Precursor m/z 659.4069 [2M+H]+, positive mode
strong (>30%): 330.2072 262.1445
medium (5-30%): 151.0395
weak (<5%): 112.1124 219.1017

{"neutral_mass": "329.1991", "formula": "C20H27NO3", "smiles": "COc1cc(C(=O)N2CCCC2C2CC2)ccc1OC1CCCC1", "instrument": "Bruker timsTOF Pro 2", "collision_energy": "stepped 20/40/60 eV", "ccs": "264.5"}
